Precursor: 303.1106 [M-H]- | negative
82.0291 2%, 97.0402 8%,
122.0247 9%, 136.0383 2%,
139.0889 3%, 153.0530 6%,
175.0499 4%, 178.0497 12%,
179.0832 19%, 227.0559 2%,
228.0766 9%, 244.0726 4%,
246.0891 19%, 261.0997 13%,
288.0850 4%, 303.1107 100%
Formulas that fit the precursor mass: C9H19F3N4O2S (-0.7 ppm), C14H16N4O4 (+2.4 ppm), C12H18F2N4OS (+3.1 ppm), C12H21FN4S2 (-4.2 ppm), C9H16F4N4O3 (+6.7 ppm); 41 CHNOPSFCl formulas within 10 ppm
What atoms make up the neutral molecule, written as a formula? C14H16N4O4
Give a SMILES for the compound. Cc1cc(NC(=O)N(C)C(C)c2cccc([N+](=O)[O-])c2)no1
Assigned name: 1-methyl-3-(5-methyl-1,2-oxazol-3-yl)-1-[1-(3-nitrophenyl)ethyl]urea
Instrument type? Bruker timsTOF Pro 2
Collision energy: 20 eV
Collision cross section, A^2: 177.1
